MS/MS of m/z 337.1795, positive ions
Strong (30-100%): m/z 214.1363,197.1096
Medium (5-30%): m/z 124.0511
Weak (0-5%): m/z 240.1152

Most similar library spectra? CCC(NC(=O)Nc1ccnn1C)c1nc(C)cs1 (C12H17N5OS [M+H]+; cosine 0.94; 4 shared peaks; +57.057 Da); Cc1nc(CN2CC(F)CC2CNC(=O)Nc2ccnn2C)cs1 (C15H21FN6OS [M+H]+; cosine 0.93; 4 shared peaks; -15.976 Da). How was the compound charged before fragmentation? [M+H]+. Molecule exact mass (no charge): 336.1710. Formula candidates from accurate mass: C12H22F2N6O3 (+0.2 ppm), C15H30ClN2O2P (-3.3 ppm), C15H21FN6O2 (+3.6 ppm), C20H21FN4 (-8.3 ppm), C23H22F2 (+9.7 ppm); 39 CHNOPSFCl formulas within 10 ppm. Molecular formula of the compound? C15H21FN6O2. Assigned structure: Cc1cc(CN2CC(F)CC2CNC(=O)Nc2ccnn2C)on1. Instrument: Bruker timsTOF Pro 2. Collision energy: 20 eV. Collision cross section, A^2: 179.1.
